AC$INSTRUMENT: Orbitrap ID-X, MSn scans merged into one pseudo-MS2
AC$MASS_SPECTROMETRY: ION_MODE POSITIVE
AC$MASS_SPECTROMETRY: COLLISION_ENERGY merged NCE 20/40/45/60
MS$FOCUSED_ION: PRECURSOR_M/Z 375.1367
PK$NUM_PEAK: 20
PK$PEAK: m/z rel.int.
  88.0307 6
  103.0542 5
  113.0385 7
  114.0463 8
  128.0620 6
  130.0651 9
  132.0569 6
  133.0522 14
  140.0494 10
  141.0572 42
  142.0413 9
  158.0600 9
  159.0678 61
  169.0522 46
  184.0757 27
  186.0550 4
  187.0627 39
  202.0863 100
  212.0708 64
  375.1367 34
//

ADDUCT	[M+H]+
NEUTRAL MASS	374.1300
CANDIDATE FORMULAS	C19H22N2O4S (-1.6 ppm), C14H22F4N2O3S (+1.9 ppm), C27H18O2 (-3.4 ppm), C15H25ClF2O6 (-3.6 ppm), C17H21F3N2O2S (+4.9 ppm); 61 CHNOPSFCl formulas within 5 ppm
FORMULA	C19H22N2O4S
RDBE	10
SMILES	COc1ccc(-c2cncc(C(=O)NCC3CCS(=O)(=O)CC3)c2)cc1
